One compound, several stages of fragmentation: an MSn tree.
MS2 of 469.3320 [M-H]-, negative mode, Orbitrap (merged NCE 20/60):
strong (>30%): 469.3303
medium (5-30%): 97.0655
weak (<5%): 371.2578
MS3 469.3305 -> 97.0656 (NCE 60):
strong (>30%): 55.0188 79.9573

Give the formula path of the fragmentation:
C30H45O4- -(C24H36O3)-> C6H9O-
Which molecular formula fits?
C30H46O4
Translate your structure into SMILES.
CC(=CCCC(CO)C1CCC2(C)C3=C(CCC12C)C1(C)CCC(=O)C(C)(C)C1CC3)C(=O)O
